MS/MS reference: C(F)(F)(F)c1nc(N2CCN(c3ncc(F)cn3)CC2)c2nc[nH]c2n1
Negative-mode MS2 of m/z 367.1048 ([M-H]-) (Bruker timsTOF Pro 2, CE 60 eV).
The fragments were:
85.0214(17); 92.0257(18) C4H2N3-; 112.0319(73) C4H3FN3-;
117.0207(71) C5HN4-; 186.0163(16); 200.0315(15);
201.0341(32); 202.0354(29) C6H3F3N5-; 212.0192(48) C7HF3N5-;
226.0344(28) C8H3F3N5-; 228.0502(100) C8H5F3N5-; 254.0666(19) C10H7F3N5-
